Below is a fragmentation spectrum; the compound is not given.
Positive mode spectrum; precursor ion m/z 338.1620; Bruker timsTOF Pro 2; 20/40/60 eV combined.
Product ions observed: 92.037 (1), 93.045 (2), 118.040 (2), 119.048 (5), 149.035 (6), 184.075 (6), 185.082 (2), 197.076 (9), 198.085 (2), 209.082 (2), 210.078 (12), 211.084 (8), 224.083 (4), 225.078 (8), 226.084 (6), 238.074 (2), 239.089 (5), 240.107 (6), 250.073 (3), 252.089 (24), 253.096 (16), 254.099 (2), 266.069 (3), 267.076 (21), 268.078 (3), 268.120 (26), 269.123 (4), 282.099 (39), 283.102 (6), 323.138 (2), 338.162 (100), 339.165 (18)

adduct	[M+H]+
formula	C18H19N5O2
smiles	CN1C(=O)C(C)(C)COc2ccc(Nc3ncnc4[nH]ccc34)cc21
